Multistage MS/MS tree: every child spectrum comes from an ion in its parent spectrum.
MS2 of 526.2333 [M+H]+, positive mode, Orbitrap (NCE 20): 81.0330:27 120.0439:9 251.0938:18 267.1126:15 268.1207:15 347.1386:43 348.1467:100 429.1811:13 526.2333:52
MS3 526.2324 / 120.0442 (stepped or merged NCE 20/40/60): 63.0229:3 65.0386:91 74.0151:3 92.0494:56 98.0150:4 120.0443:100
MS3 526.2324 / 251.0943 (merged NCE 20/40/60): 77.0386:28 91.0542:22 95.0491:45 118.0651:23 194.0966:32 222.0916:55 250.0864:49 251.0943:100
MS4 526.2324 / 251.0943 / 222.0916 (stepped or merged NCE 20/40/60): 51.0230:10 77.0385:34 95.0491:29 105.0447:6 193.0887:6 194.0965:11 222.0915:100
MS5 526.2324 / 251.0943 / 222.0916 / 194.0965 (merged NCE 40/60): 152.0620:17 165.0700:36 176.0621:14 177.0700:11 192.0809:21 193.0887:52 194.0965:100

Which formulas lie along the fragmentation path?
C31H32N3O5+, minus C24H26N2O4 gives C7H6NO+
C31H32N3O5+, minus C15H19N2O3 gives C16H13NO2+, minus CHO gives C15H12NO+, minus CO gives C14H12N+
{"formula": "C31H31N3O5", "smiles": "C(Oc1c(C)cc(NC(C)=O)cc1C)c1cc(C2Nc3ccccc3C(=O)N2Cc2ccco2)ccc1OC"}
